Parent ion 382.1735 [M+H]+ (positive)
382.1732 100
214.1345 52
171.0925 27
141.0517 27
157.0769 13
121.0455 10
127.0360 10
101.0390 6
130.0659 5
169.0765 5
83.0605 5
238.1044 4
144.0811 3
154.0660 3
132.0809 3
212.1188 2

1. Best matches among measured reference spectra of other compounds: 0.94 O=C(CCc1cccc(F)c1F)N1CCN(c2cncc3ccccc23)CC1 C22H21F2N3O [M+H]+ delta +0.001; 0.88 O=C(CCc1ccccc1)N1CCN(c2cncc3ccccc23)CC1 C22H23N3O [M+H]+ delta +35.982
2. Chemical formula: C22H21F2N3O
3. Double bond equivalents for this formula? 13
4. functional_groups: amide, benzene ring, pyridine, piperazine, aryl fluoride
5. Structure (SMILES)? O=C(CCc1cc(F)ccc1F)N1CCN(c2cncc3ccccc23)CC1
6. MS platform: Bruker timsTOF Pro 2
7. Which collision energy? 20/40/60 eV combined
8. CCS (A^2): 181.9
